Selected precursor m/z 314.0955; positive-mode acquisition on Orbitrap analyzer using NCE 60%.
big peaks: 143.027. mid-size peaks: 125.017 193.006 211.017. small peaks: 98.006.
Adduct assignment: [M+H]+. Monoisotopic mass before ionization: 313.0885. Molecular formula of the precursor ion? C16H16N3O2S+. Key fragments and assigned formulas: 193.006 C8H5N2O2S+, 125.017 C5H5N2S+. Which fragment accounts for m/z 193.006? C8H5N2O2S+. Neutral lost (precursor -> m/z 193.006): C8H11N. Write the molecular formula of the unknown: C16H15N3O2S. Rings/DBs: 11. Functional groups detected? amide, benzene ring, thiazole, pyrimidine. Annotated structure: CCN(C(=O)c1cnc2scc(C)n2c1=O)c1ccccc1.
